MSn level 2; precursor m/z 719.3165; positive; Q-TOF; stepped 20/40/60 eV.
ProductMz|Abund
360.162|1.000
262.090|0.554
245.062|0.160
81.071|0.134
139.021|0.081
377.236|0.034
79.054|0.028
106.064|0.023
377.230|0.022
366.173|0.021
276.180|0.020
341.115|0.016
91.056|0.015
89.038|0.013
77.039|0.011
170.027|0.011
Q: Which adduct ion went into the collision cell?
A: [2M+H]+
Q: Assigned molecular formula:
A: C20H25NO3S
Q: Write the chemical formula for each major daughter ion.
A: 360.162 C20H26NO3S+, 262.090 C14H16NO2S+, 139.021 C7H7OS+, 81.071 C6H9+
Q: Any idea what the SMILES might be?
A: Cc1ccc(S(=O)(=O)c2ccc(CNC3CC(O)C3(C)C)cc2)cc1
Q: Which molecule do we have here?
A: 2,2-dimethyl-3-({[4-(4-methylbenzenesulfonyl)phenyl]methyl}amino)cyclobutan-1-ol
